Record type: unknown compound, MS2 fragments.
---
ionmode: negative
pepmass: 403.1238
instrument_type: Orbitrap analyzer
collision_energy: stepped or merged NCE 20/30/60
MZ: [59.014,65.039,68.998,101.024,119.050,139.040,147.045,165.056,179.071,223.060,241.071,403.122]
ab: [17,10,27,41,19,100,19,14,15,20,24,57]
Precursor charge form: [M-H]-. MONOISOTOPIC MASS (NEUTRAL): 404.1319. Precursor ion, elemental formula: C17H23O11-. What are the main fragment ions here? 241.071 C11H13O6-; 223.060 C11H11O5-; 147.045 C9H7O2-; 139.040 C7H7O3-; 119.050 C8H7O-; 101.024 C4H5O3-; 68.998 C3HO2-; 59.014 C2H3O2-. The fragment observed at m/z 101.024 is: C4H5O3-. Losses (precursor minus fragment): C6H10O5 (an anhydrohexose) to 241.071; C6H12O6 (a hexose) to 223.060. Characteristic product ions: 59.014 = acetate or sugar cross-ring ion. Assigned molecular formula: C17H24O11. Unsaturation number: 6. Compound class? Lipids and lipid-like molecules > Prenol lipids > Terpene glycosides. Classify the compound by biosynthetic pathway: Terpenoids / Monoterpenoids. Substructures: carboxylic acid, ester, alcohol, methoxy, glycoside. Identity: 11-Methylforsythide. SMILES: COC(=O)C1=COC(OC2OC(CO)C(O)C(O)C2O)C2C(C(=O)O)CCC12.
